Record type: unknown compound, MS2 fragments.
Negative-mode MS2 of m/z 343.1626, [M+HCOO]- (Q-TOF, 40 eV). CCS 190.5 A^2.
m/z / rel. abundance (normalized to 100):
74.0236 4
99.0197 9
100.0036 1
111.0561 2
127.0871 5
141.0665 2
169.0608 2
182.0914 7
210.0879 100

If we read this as [M+HCOO]-, the neutral should be 343.1626 - 44.9982 = 298.1644 Da.
Formula: C13H22N4O4, +1.0 ppm, RDBE 5 (one of 20 candidates at 10 ppm).
Annotated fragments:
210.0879 C9H12N3O3-, loss of C5H11NO3
127.0871 C6H11N2O-, loss of C8H12N2O5
99.0197 C3H3N2O2-, loss of C11H20N2O4
Which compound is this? 3-(2-methyl-6-oxopiperidin-3-yl)-1-[2-(morpholin-4-yl)-2-oxoethyl]urea, C13H22N4O4, SMILES CC1NC(=O)CCC1NC(=O)NCC(=O)N1CCOCC1.
